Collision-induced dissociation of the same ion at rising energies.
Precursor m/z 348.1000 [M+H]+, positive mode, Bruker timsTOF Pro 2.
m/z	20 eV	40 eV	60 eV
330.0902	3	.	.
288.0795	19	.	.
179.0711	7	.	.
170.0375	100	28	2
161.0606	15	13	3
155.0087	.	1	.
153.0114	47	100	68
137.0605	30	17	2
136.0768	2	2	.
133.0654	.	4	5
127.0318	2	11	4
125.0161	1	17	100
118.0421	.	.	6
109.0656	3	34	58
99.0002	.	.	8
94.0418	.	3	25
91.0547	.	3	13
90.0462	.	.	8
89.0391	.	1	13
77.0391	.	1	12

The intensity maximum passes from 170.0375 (C8H9ClNO+) at low energy to 125.0161 (C7H6Cl+) at high energy.
Interpreted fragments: 288.0795 C16H15ClNO2+, 170.0375 C8H9ClNO+, 161.0606 C10H9O2+, 153.0114 C8H6ClO+, 137.0605 C8H9O2+, 127.0318 C7H8Cl+, 125.0161 C7H6Cl+, 109.0656 C7H9O+
What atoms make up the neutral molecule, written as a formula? C18H18ClNO4
Top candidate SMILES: c1ccc(C(CC(=O)O)NC(=O)c2cccc(C)c2Cl)cc1OC
Library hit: 3-[(2-chloro-3-methylphenyl)formamido]-3-(3-methoxyphenyl)propanoic acid
